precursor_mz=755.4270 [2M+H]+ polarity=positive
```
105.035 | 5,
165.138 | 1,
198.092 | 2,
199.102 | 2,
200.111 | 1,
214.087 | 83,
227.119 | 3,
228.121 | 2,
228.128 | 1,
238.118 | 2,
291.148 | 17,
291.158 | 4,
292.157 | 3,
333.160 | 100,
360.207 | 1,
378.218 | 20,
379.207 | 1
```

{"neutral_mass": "377.2103", "formula": "C23H27N3O2", "smiles": "Cc1cc(CN(C)C)cc(NC(=O)CCCc2ncc(-c3ccccc3)o2)c1", "instrument": "Bruker timsTOF Pro 2", "collision_energy": "60 eV", "ccs": "278.5"}
